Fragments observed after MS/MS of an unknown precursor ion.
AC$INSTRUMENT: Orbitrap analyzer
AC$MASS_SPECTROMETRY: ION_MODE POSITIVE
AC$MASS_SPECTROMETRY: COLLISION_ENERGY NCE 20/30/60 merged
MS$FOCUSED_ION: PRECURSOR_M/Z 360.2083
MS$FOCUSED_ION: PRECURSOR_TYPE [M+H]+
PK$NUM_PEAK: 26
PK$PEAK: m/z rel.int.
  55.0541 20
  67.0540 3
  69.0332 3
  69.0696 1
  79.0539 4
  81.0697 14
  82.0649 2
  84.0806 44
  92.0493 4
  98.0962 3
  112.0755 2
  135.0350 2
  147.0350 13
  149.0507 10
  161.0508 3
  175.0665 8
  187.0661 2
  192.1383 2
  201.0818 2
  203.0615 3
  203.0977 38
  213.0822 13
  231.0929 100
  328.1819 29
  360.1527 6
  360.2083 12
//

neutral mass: 359.2009
precursor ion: C20H27FN3O2+
fragments: 328.1819 C19H23FN3O+; 231.0929 C13H12FN2O+; 213.0822 C13H10FN2+; 203.0977 C12H12FN2+; 147.0350 C8H4FN2+; 84.0806 C5H10N+; 81.0697 C6H9+; 55.0541 C4H7+
neutral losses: CH4O (methanol) to 328.1819
diagnostic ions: 84.0806 = tetrahydropyridinium (piperidine type)
formula: C20H26FN3O2
rdbe: 9
groups: amide; methoxy; aniline nitrogen; nitrile; benzene ring; piperidine; aryl fluoride
smiles: C1CCC(CNC(=O)C2CCN(c3ccc(C#N)cc3F)CC2)C1OC
